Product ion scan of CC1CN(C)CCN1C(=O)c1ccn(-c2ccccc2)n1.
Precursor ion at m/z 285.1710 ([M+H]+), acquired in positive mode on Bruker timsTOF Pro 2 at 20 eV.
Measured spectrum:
s (30-100%): 285.171 [C16H21N4O+]; 171.056 [C10H7N2O+]. m (5-30%): 228.114 [C13H14N3O+]; 214.098 [C12H12N3O+]; 242.130 [C14H16N3O+]; 113.108 [C6H13N2+].
